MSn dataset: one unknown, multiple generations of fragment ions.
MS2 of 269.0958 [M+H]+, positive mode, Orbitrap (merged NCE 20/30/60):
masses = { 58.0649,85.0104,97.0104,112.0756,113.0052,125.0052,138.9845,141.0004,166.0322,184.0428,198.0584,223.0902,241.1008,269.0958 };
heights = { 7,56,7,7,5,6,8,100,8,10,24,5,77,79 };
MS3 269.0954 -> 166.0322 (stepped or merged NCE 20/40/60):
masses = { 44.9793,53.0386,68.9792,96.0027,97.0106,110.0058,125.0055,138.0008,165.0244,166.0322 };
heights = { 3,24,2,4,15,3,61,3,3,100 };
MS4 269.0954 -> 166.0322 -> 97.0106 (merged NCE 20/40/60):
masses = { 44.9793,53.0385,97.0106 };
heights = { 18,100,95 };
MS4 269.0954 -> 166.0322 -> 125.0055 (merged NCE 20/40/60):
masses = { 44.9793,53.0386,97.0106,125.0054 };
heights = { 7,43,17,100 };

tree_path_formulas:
C12H17N2O3S+ -(C4H9NO2)-> C8H8NOS+ -(C3H3NO)-> C5H5S+
C12H17N2O3S+ -(C4H9NO2)-> C8H8NOS+ -(C2H3N)-> C6H5OS+
Question: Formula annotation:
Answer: C12H16N2O3S
Question: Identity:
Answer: 3-[(2,2-dimethyl-3-oxopiperazin-1-yl)methyl]thiophene-2-carboxylic acid
Question: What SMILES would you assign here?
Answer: CC1(C)C(=O)NCCN1Cc1ccsc1C(=O)O
